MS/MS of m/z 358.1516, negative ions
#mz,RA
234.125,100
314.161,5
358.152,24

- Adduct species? [M-H]-
- Neutral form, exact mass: 359.1594
- Formulas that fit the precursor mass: C17H21N5O4 (-1.3 ppm), C10H27ClN7O3P (-3.6 ppm), C12H21N7O6 (+9.9 ppm); 60 CHNOPSFCl formulas within 10 ppm
- Neutral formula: C17H21N5O4
- What's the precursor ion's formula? C17H20N5O4-
- Hydrogen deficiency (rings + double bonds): 10
- Candidate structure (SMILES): CC1CN(c2ccc(C(=O)Nc3ccn(CC(=O)O)n3)cn2)CC(C)O1
- Proper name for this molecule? 2-{3-[6-(2,6-dimethylmorpholin-4-yl)pyridine-3-amido]-1H-pyrazol-1-yl}acetic acid
- MS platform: Bruker timsTOF Pro 2
- Which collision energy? stepped 20/40/60 eV
- Collision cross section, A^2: 182.9
